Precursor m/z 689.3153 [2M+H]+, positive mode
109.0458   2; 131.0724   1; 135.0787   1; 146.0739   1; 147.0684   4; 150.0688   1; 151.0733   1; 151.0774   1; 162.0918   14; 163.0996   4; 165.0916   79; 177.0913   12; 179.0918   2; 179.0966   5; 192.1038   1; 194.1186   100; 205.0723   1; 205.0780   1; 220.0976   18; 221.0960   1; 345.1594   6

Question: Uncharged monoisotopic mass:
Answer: 344.1536
Question: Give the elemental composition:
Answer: C19H21FN2O3
Question: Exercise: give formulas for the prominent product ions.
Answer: 179.0966 C10H12FN2+; 177.0913 C11H13O2+; 162.0918 C10H12NO+
Question: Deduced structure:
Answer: c12cc(OC)c(OC)cc1CCN(C(=O)NCc1cccc(F)c1)C2
Question: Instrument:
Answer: Bruker timsTOF Pro 2
Question: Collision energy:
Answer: 60 eV
Question: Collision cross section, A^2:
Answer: 255.2
